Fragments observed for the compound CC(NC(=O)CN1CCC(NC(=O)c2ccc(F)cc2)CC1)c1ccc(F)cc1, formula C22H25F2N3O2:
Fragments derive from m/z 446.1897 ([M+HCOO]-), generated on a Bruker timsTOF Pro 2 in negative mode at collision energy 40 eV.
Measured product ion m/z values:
138.036 <22%>[C7H5FNO-] 195.094 <3%>[C10H12FN2O-] 221.110 <3%>[C12H14FN2O-] 233.110 <5%>[C13H14FN2O-] 261.141 <13%>[C15H18FN2O-] 304.147 <4%>[C16H19FN3O2-] 400.183 <100%>[C22H24F2N3O2-]
Ion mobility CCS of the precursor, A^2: 208.3
